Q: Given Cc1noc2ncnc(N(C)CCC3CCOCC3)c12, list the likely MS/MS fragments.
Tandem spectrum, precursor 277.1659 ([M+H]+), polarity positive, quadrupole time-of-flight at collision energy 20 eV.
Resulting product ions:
83.050[2] C5H7O+, 113.097[7] C7H13O+, 138.067[5], 162.067[2] C8H8N3O+, 165.078[14] C7H9N4O+, 233.129[39], 246.124[23] C13H16N3O2+, 277.166[100] C14H21N4O2+
